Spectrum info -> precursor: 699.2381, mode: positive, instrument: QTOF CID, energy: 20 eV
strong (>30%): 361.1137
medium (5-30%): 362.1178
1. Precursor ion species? [2M+Na]+
2. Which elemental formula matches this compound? C17H17F3N2O2
